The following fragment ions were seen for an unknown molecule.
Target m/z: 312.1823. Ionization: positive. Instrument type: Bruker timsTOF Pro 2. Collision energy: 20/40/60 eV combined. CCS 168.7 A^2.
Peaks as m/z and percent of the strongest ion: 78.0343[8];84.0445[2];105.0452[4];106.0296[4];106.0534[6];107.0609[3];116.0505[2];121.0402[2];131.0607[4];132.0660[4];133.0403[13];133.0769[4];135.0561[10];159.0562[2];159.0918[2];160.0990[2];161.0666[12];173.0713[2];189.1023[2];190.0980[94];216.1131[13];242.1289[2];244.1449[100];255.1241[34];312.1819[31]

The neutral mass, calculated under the [M+H]+ assumption, is 312.1823 - 1.0073 = 311.1750 Da.
Candidate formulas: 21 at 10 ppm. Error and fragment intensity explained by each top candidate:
C9H23ClFN9 +0.4 ppm, 87%
C17H21N5O +1.3 ppm, 95%
C12H21F4N5 +5.5 ppm, 78%
C17H21N5O (+1.3 ppm, RDBE 10) gives the best fit to the product ions.
Interpretation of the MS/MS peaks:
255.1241 C14H15N4O+, loss of C3H7N
244.1449 C14H18N3O+, loss of C3H4N2
216.1131 C12H14N3O+, loss of C5H8N2
190.0980 C10H12N3O+, loss of C7H10N2
133.0403 C7H5N2O+, loss of C10H17N3
Note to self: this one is C=CCNC(=O)c1ccc(N2CCC(n3ccnc3)CC2)nc1, C17H21N5O.
